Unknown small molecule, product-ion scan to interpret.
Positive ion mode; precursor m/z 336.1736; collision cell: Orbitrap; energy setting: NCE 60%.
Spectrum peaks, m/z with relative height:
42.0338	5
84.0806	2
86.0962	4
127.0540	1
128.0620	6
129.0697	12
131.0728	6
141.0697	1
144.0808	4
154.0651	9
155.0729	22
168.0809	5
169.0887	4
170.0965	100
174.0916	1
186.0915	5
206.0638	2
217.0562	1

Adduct [M+H]+ -> M = 336.1736 - 1.0073 = 335.1663 Da
Only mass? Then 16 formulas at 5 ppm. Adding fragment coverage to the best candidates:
C17H25N3O2S -1.3 ppm, 98%
C25H21N -3.2 ppm, 95%
C18H26NO3P +3.9 ppm, 98%
Coverage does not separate C17H25N3O2S from C18H26NO3P; the formula is C17H25N3O2S (-1.3 ppm, RDBE 7).
Observed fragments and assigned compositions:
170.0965 C12H12N+, loss of C5H14N2O2S
169.0887 C12H11N+, loss of C5H15N2O2S
168.0809 C12H10N+, loss of C5H16N2O2S
155.0729 C11H9N+, loss of C6H17N2O2S
154.0651 C11H8N+, loss of C6H18N2O2S
129.0697 C10H9+, loss of C7H17N3O2S
128.0620 C10H8+, loss of C7H18N3O2S
86.0962 C5H12N+, loss of C12H14N2O2S
42.0338 C2H4N+, loss of C15H22N2O2S
Here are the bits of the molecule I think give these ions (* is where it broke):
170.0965 *c1cccc2c(N(C)C)cccc12
169.0887 *c1cccc2c(N(C)C)cccc12
168.0809 *c1cccc2c(N(C)C)cccc12
129.0697 *c1cccc2c(*)cccc12
How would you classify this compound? Benzenoids > Naphthalenes > Naphthalene sulfonic acids and derivatives
Assigned: Dansylcadaverine / C17H25N3O2S / CN(C)c1cccc2c(S(=O)(=O)NCCCCCN)cccc12
